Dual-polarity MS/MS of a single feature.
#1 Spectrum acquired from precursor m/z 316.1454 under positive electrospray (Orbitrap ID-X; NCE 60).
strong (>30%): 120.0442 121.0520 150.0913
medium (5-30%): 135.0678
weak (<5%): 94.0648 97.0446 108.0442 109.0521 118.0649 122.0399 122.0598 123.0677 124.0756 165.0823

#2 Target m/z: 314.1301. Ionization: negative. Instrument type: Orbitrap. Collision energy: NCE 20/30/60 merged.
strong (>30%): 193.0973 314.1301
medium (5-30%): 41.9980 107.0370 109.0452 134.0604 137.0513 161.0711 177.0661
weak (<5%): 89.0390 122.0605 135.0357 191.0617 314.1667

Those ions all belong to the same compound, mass 315.1381 from 316.1454 as [M+H]+, 315.1374 from 314.1301 as [M-H]-.
Predicted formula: C17H18FN3O2. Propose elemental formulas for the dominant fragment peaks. from the [M-H]- precursor, 193.0973 C10H13N2O2-, 177.0661 C9H9N2O2-, 161.0711 C9H9N2O-, 137.0513 C7H6FN2-, 41.9980 CNO-. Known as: N'-(4-fluorobenzylidene)-2-(2-methoxyanilino)propanohydrazide. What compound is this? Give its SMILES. COc1ccccc1NC(C)C(=O)NN=Cc1ccc(F)cc1.
